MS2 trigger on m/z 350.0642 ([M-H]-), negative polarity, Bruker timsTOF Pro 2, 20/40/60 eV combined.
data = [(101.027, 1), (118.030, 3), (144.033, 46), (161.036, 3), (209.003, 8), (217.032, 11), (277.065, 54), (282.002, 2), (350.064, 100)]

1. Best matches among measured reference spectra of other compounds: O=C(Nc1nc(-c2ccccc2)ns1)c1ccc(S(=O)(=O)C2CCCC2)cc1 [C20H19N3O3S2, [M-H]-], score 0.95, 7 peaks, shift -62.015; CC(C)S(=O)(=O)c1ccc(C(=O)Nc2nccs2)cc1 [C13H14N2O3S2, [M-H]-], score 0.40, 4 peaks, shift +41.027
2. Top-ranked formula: C15H17N3O3S2
3. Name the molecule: 4-(cyclopentanesulfonyl)-N-(3-methyl-1,2,4-thiadiazol-5-yl)benzamide
4. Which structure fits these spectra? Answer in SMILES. Cc1nsc(NC(=O)c2ccc(S(=O)(=O)C3CCCC3)cc2)n1
